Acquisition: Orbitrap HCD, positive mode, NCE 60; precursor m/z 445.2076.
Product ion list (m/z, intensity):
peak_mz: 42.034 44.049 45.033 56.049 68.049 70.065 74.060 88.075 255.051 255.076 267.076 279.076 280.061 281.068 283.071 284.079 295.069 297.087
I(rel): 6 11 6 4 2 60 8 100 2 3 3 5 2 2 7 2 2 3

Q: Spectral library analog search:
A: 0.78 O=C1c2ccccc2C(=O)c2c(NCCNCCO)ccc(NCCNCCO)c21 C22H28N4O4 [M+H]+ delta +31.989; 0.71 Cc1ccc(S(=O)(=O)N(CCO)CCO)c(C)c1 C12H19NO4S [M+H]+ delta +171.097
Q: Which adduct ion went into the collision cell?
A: [M+H]+
Q: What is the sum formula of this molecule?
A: C22H28N4O6
Q: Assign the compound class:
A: Anthraquinones
Q: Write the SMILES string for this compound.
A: O=C1c2c(O)ccc(O)c2C(=O)c2c(NCCNCCO)ccc(NCCNCCO)c21
Q: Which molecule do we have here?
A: mitoxantrone
